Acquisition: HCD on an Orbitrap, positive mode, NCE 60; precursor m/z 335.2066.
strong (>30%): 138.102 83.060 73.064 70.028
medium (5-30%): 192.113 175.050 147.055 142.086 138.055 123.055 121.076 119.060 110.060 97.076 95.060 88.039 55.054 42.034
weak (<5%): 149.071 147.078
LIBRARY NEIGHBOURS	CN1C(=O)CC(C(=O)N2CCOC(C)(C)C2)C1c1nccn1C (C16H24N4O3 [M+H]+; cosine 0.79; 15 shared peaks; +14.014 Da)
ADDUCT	[M+H]+
CANDIDATE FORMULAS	C15H28F2N4S (-2.8 ppm), C17H26N4O3 (-3.5 ppm), C15H25F3N4O (+3.8 ppm), C17H31FO3S (+4.6 ppm); 12 CHNOPSFCl formulas within 5 ppm
FORMULA	C17H26N4O3
FRAGMENTS	142.086 C7H12NO2+; 138.102 C7H12N3+; 138.055 C7H8NO2+; 121.076 C7H9N2+; 119.060 C7H7N2+; 83.060 C4H7N2+; 73.064 C4H9O+; 70.028 C3H4NO+
RDBE	7
SMILES	CCN1C(=O)CC(C(=O)N2CCOC(C)(C)C2)C1c1nccn1C
